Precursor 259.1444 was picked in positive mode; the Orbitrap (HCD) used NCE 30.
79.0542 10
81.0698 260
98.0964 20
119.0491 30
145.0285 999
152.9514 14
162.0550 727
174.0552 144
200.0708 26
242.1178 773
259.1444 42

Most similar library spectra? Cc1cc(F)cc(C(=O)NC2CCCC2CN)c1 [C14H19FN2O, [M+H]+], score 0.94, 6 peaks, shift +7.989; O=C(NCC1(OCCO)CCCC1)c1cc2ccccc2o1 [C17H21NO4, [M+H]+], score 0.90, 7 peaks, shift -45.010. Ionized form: [M+H]+. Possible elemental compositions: C15H18N2O2 (+1.1 ppm), C10H21F3N2S (-2.4 ppm), C12H19FN2O3 (-3.3 ppm); 8 CHNOPSFCl formulas within 5 ppm. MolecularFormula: C15H18N2O2. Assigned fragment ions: 242.1178 C15H16NO2+; 162.0550 C9H8NO2+; 145.0285 C9H5O2+. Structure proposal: C1(NC(=O)c2cc3ccccc3o2)CCCC1CN.
